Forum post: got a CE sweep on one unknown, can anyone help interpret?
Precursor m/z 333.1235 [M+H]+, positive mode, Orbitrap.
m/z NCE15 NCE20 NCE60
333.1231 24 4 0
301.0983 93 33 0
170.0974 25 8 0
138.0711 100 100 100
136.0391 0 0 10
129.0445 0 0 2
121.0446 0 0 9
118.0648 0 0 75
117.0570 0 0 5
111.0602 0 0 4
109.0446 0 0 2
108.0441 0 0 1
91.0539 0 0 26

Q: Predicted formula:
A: C17H17FN2O4
Q: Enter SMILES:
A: COC(CNC(=O)Nc1ccc2c(c1)OCO2)c1cccc(F)c1
